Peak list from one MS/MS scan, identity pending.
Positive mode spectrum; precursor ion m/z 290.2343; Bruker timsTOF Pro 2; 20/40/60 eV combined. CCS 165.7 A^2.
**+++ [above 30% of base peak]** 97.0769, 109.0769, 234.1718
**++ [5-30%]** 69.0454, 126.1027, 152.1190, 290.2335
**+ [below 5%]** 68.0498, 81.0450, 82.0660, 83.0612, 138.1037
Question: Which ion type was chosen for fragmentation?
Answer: [M+H]+
Question: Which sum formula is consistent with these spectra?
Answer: C16H27N5
Question: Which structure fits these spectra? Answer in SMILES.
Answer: CCn1nccc1CNC(C)c1cn(C(C)(C)C)nc1C
Question: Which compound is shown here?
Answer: [1-(1-tert-butyl-3-methyl-1H-pyrazol-4-yl)ethyl][(1-ethyl-1H-pyrazol-5-yl)methyl]amine
